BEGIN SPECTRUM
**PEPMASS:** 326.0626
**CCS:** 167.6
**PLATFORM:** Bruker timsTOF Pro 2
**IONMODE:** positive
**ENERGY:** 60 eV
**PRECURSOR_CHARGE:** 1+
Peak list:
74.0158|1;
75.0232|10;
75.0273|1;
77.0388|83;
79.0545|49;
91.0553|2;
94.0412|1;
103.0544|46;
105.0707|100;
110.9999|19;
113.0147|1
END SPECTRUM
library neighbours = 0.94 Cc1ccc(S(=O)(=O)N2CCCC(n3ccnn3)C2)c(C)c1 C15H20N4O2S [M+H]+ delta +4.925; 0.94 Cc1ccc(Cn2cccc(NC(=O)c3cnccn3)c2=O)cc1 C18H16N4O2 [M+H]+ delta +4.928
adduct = [M+H]+
candidate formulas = C13H12F5NOS (-2.0 ppm), C9H18ClF2NO5S (-2.8 ppm), C15H16ClNO3S (+4.3 ppm), C8H10F3N7O2S (-4.8 ppm); 83 CHNOPSFCl formulas within 10 ppm
formula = C15H16ClNO3S
precursor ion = C15H17ClNO3S+
diagnostic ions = 77.0388 = phenyl
smiles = COc1ccc(Cl)cc1S(=O)(=O)NCCc1ccccc1
